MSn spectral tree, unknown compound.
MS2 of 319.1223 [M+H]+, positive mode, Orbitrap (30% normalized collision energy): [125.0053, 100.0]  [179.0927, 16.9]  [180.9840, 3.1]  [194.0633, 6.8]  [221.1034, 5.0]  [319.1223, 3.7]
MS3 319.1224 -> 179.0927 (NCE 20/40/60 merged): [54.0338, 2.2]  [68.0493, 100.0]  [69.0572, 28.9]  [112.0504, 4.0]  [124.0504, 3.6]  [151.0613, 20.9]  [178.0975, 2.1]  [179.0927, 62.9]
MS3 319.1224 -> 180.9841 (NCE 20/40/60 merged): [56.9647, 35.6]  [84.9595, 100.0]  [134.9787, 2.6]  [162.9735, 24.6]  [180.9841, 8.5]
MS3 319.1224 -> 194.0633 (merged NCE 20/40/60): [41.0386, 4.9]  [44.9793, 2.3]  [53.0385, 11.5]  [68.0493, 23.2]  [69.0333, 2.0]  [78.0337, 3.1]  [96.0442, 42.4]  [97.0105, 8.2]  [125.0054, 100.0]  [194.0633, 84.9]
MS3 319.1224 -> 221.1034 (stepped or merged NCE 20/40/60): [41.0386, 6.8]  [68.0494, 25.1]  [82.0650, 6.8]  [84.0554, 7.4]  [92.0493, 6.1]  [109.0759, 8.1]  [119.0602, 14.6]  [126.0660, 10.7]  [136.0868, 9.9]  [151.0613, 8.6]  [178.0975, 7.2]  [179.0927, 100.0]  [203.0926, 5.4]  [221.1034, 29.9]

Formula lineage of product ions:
C15H19N4O2S+ -(C7H8OS)-> C8H11N4O+
C15H19N4O2S+ -(C5H7N3O)-> C10H12NOS+
C15H19N4O2S+ -(C5H6S)-> C10H13N4O2+
{"formula": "C15H18N4O2S", "smiles": "CC(=O)Nc1cnn(C2CCN(C(=O)c3cc(C)cs3)C2)c1"}
